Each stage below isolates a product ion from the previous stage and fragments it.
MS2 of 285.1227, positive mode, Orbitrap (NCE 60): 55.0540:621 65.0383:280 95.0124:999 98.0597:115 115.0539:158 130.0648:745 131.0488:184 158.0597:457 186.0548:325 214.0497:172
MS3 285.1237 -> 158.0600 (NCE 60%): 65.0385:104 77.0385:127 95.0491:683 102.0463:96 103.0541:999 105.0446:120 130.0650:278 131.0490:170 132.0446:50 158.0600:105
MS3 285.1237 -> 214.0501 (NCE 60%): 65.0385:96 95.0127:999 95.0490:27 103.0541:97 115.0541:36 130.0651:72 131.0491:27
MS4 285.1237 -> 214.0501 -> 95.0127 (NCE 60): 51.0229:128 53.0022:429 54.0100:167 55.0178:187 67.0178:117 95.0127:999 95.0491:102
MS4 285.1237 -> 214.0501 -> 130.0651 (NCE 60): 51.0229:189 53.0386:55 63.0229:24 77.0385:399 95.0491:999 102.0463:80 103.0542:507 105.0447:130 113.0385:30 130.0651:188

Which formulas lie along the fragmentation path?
C16H17N2O3+ -(C6H9NO2)-> C10H8NO+
C16H17N2O3+ -(C4H9N)-> C12H8NO3+ -(C7H5NO)-> C5H3O2+
C16H17N2O3+ -(C4H9N)-> C12H8NO3+ -(C3O3)-> C9H8N+
Question: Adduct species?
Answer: [M+H]+
Question: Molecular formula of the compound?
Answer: C16H16N2O3
Question: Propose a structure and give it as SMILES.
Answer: O=C(Nc1cccc(C(=O)N2CCCC2)c1)c1ccco1
Question: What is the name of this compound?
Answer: N-[3-(1-pyrrolidinylcarbonyl)phenyl]-2-furamide
